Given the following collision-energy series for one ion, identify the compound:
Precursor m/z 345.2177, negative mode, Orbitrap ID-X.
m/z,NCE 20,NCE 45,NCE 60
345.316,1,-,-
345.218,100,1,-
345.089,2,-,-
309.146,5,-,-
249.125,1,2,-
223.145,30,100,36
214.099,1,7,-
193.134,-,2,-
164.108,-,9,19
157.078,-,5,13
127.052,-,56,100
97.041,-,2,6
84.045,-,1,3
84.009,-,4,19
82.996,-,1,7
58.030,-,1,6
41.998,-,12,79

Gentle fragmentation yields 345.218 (C20H29N2O3-) as the main ion, while stronger fragmentation makes 127.052 (C5H7N2O2-) the main ion.
ADDUCT	[M-H]-
FRAGMENTS	223.145 C12H19N2O2-, 164.108 C10H14NO-, 127.052 C5H7N2O2-, 84.009 C3H2NO2-, 41.998 CNO-
FORMULA	C20H30N2O3
SMILES	O=C(NC1COCC1NC(=O)C1CCC=CCC1)C1CCC=CCC1
